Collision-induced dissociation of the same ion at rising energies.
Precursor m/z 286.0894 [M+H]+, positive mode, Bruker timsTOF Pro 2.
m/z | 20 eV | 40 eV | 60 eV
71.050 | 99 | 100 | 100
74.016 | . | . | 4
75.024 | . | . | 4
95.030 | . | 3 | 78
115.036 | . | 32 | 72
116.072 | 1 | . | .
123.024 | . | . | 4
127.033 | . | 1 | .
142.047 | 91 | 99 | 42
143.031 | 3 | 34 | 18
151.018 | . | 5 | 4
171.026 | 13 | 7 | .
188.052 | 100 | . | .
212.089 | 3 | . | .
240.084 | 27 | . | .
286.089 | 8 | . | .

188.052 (C8H8F2NO2+) is most intense at low collision energy but is overtaken by 71.050 (C4H7O+) at high collision energy.
fragments	240.084 C12H12F2NO2+; 188.052 C8H8F2NO2+; 171.026 C8H5F2O2+; 143.031 C7H5F2O+; 142.047 C7H6F2N+; 115.036 C6H5F2+; 95.030 C6H4F+; 71.050 C4H7O+
formula	C13H13F2NO4
smiles	C(=O)(O)C(NC(=O)C1CCCO1)c1cc(F)ccc1F
